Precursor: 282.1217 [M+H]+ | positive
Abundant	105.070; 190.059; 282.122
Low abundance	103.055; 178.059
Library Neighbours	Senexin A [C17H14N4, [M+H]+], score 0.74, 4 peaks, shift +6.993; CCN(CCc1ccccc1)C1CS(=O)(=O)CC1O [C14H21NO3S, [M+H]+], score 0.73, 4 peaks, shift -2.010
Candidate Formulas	C10H20ClN3O4 (+0.7 ppm), C14H14F3N3 (+1.6 ppm), C11H15F4N3O (-2.5 ppm), C8H17ClFN7O (-8.1 ppm), C9H15N9S (-9.6 ppm); 20 CHNOPSFCl formulas within 10 ppm
Formula	C14H14F3N3
Fragments	190.059 C7H7F3N3+, 105.070 C8H9+
Smiles	Cc1cc(C(F)(F)F)nc(NCc2ccccc2C)n1
Instrument	Bruker timsTOF Pro 2
Collision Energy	20 eV
Ccs	157.7
